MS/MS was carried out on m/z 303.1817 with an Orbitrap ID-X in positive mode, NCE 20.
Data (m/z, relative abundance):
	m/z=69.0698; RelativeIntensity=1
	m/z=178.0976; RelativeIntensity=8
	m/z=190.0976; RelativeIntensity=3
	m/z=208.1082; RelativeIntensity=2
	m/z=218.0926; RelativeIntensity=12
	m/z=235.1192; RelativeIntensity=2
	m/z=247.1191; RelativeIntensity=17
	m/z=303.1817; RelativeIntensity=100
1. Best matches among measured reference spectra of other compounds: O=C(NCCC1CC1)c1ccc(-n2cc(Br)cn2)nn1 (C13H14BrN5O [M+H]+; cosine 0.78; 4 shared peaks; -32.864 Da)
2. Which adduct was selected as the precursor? [M+H]+
3. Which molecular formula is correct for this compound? C16H22N4O2
4. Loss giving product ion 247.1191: C4H8
5. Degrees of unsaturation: 8
6. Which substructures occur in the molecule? amide, pyridine, pyrazole
7. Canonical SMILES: C1CN(C(=O)COc2nn(C)c3nc(C)cc(C)c23)C1(C)C
